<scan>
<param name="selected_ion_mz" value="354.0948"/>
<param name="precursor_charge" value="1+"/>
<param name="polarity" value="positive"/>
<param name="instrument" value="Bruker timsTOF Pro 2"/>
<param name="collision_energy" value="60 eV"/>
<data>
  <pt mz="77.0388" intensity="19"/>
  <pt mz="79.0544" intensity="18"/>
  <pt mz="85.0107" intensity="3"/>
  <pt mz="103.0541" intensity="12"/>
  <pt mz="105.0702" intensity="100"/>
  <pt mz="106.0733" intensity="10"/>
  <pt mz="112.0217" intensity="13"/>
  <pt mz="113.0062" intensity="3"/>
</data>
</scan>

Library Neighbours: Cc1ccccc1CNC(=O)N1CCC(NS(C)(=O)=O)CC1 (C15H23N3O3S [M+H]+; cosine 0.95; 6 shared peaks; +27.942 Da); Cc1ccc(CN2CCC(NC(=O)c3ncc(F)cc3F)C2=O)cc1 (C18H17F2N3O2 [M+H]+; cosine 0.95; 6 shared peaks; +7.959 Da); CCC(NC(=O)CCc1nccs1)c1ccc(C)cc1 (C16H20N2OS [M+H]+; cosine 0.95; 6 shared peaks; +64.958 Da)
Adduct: [M+H]+
Neutral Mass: 353.0868
Formula: C15H19N3O3S2
Fragments: 105.0702 C8H9+, 79.0544 C6H7+, 77.0388 C6H5+
Rdbe: 8
Smiles: Cc1ccc(CN(C)C(=O)NCc2ccc(S(N)(=O)=O)s2)cc1
Name: 1-methyl-1-[(4-methylphenyl)methyl]-3-[(5-sulfamoylthiophen-2-yl)methyl]urea
